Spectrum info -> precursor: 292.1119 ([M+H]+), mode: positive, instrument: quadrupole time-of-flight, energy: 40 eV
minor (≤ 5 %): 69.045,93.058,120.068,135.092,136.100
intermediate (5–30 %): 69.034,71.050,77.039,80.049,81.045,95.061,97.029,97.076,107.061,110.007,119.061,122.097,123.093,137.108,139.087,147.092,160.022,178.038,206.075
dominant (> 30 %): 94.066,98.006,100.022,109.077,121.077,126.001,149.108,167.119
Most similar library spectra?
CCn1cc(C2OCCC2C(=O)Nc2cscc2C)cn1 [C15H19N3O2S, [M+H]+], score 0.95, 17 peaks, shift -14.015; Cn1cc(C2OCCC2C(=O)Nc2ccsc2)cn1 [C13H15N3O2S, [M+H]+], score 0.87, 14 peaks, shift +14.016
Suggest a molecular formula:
C14H17N3O2S
Propose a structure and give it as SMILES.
O=C(Nc1ccsc1)C1CCOC1c1cnn(CC)c1
